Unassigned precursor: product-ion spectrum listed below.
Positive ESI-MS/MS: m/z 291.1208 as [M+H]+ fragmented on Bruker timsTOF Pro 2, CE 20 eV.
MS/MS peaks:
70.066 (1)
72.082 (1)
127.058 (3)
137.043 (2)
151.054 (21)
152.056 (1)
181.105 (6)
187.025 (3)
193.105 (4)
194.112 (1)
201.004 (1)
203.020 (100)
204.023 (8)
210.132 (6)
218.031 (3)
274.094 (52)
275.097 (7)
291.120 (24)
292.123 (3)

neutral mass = 290.1123
precursor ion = C12H23N2O2S2+
formula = C12H22N2O2S2
rdbe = 3
groups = primary amine, sulfonamide, thiophene
smiles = CC(C)(N)CNS(=O)(=O)c1ccc(C(C)(C)C)s1
name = N-(2-amino-2-methylpropyl)-5-tert-butylthiophene-2-sulfonamide
